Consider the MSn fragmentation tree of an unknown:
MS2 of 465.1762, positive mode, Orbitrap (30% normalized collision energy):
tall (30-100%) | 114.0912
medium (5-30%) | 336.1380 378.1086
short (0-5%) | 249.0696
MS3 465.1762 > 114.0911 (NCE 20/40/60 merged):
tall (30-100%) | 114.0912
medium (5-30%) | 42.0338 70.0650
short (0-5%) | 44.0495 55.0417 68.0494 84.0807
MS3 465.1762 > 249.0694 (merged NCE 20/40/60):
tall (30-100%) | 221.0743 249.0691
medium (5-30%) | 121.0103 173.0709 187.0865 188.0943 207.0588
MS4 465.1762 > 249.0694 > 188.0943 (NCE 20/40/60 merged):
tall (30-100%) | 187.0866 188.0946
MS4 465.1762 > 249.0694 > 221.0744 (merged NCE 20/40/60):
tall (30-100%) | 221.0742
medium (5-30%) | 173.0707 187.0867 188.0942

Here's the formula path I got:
C22H27F2N4O3S+ -(C16H15F2N3O2S)-> C6H12NO+
C22H27F2N4O3S+ -(C10H14F2N2O)-> C12H13N2O2S+ -(CHOS)-> C11H12N2O+
C22H27F2N4O3S+ -(C10H14F2N2O)-> C12H13N2O2S+ -(CO)-> C11H13N2OS+
ADDUCT: [M+H]+
FORMULA: C22H26F2N4O3S
SMILES: O=C(CSc1nc(=O)n(CCN2CCOCC2)c2c1CCCC2)Nc1ccc(F)c(F)c1
